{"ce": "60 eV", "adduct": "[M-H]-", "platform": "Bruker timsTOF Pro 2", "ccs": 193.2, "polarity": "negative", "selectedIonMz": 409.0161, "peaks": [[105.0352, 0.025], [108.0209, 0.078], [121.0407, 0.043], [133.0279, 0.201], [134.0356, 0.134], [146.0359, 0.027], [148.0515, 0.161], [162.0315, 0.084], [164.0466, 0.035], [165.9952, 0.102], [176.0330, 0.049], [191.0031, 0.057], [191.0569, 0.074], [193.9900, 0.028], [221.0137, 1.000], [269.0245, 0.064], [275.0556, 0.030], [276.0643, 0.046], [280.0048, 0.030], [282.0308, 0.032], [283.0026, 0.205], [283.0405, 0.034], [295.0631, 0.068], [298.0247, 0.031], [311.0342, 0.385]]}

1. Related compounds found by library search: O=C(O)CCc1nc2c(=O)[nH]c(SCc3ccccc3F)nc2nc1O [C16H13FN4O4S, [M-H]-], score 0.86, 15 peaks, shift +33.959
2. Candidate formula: C16H12ClFN4O4S
3. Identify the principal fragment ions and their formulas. 221.0137 C8H5N4O2S-; 191.0569 C8H7N4O2-; 191.0031 C7H3N4OS-
4. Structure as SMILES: O=C(O)CCc1nc2c(=O)[nH]c(SCc3c(F)cccc3Cl)nc2nc1O
